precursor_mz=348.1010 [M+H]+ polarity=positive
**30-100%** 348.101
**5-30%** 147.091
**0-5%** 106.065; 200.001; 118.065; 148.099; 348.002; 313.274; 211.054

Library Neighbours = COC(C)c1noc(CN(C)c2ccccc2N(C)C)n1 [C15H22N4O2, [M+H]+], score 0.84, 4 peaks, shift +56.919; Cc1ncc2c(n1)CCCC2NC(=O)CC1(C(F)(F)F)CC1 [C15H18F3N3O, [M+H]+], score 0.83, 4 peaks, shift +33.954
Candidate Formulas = C16H17N3O4S (-0.7 ppm), C11H18ClN7O2S (+1.7 ppm), C16H23ClFNS2 (-2.1 ppm); 44 CHNOPSFCl formulas within 5 ppm
Formula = C16H17N3O4S
Groups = nitro, sulfonamide, benzene ring, pyridine, pyrrolidine
Smiles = Cc1cccc([N+](=O)[O-])c1S(=O)(=O)N1CCC(c2ccccn2)C1
Instrument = Orbitrap ID-X
Collision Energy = 20% (normalized)
